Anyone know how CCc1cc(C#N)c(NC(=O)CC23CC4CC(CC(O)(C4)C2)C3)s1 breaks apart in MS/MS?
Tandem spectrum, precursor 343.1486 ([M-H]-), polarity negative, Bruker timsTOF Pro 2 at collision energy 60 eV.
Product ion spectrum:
74.0031; 4 / 78.0216; 4 / 101.0139; 11 / 102.0222; 7 / 115.0304; 3 / 116.0385; 15 / 117.0463; 48 / 124.0229; 35 <C6H6NS-> / 135.0023; 89 <C6H3N2S-> / 136.0097; 43 <C6H4N2S-> / 150.0258; 100 <C7H6N2S-> / 282.1489; 3 / 328.1242; 5 <C18H20N2O2S-> / 343.1473; 24 <C19H23N2O2S->
CCS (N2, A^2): 187.2
